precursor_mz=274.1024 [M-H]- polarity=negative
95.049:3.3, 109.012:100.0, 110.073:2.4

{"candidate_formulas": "C14H17N3OS (+1.6 ppm), C12H22NO2PS (-4.4 ppm), C8H19F2N3O3S (-6.7 ppm), C16H15F2NO (-9.1 ppm); 25 CHNOPSFCl formulas within 10 ppm", "formula": "C14H17N3OS", "fragments": "109.012 C6H5S-", "smiles": "Cc1cc(NC(=O)C(C)Sc2ccccc2)n(C)n1", "instrument": "Bruker timsTOF Pro 2", "collision_energy": "60 eV", "ccs": "167.7"}
